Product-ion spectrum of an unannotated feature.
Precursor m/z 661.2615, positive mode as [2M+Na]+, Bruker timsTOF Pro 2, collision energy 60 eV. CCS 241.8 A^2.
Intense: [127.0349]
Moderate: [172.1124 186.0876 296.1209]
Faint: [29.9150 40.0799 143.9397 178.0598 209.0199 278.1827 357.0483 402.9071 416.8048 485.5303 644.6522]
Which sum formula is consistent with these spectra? C16H21N3O2S. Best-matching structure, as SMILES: c1cnn(C)c1S(=O)(=O)N1Cc2cccc(C)c2CC1(C)C.
